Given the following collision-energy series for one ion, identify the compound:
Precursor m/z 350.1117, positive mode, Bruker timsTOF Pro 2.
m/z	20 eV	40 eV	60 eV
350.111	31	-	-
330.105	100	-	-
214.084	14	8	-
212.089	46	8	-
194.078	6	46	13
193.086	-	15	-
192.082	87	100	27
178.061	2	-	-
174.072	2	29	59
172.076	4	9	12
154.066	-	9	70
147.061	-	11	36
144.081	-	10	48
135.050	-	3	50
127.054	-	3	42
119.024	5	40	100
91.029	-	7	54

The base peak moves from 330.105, C17H14F2N3O2+, at the lowest energy to 119.024, C6H3N2O+, at the highest.
{"adduct": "[M+H]+", "fragments": "330.105 C17H14F2N3O2+, 214.084 C11H11F3N+, 212.089 C11H12F2NO+, 192.082 C11H11FNO+, 144.081 C10H10N+, 127.054 C10H7+, 119.024 C6H3N2O+, 91.029 C5H3N2+", "formula": "C17H14F3N3O2", "smiles": "N#Cc1c[nH]c(C(=O)N2CC(O)CC2c2ccccc2C(F)(F)F)c1", "name": "5-{4-hydroxy-2-[2-(trifluoromethyl)phenyl]pyrrolidine-1-carbonyl}-1H-pyrrole-3-carbonitrile"}
